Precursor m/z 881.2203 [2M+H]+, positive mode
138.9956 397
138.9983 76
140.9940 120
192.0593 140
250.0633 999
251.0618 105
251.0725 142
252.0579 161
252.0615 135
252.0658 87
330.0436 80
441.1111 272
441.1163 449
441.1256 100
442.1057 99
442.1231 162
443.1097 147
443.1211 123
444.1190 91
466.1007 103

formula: C22H21ClN4O2S
groups: amide, benzene ring, piperidine, aryl chloride
smiles: C1C(C(=O)Nc2nnc(Cc3ccccc3)s2)CCCN1C(=O)c1ccc(Cl)cc1
instrument: Bruker timsTOF Pro 2
collision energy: 60 eV
ccs: 283.8
